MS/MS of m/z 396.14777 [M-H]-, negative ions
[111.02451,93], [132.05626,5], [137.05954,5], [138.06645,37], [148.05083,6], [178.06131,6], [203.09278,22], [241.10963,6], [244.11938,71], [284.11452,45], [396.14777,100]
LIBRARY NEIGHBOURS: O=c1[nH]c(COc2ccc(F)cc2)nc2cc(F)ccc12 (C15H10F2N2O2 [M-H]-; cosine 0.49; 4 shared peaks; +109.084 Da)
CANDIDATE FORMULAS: C20H20FN5O3 (+0.1 ppm), C23H19N5O2 (+2.9 ppm), C16H29Cl2F4NO (-3.0 ppm), C10H26F2N5O7P (+3.2 ppm), C23H27NOS2 (+4.1 ppm); 51 CHNOPSFCl formulas within 5 ppm
FORMULA: C20H20FN5O3
SMILES: Cc1[nH]c(-n2nc(C3CC3)cc2NC(=O)COc2ccccc2F)nc(=O)c1C
INSTRUMENT: Orbitrap ID-X
COLLISION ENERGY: stepped or merged NCE 20/45/60
